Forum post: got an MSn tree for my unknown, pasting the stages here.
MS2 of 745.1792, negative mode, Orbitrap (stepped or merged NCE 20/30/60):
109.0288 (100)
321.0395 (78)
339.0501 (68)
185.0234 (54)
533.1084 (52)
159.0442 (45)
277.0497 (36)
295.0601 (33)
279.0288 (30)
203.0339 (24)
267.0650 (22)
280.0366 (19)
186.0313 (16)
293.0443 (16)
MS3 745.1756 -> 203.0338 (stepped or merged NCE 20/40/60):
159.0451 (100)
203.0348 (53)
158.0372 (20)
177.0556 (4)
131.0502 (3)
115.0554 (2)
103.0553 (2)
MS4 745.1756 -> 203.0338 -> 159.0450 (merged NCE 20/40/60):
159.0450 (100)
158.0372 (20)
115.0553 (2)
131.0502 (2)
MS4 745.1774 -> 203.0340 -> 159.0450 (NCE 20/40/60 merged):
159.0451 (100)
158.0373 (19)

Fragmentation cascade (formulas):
C38H33O16- -(C27H26O12)-> C11H7O4- -(CO2)-> C10H7O2-
C38H33O16- -(C27H26O12)-> C11H7O4- -(CO2)-> C10H7O2-
State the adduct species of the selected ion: [M-H]-
State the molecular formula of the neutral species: C38H34O16
Anyone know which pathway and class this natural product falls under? Shikimates and Phenylpropanoids > Lignans > Neolignans
Compound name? Dimethyl lithospermate B
Inferred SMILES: COC(=O)C(Cc1ccc(O)c(O)c1)OC(=O)C=Cc1ccc(O)c2c1C(C(=O)OC(Cc1ccc(O)c(O)c1)C(=O)OC)C(c1ccc(O)c(O)c1)O2
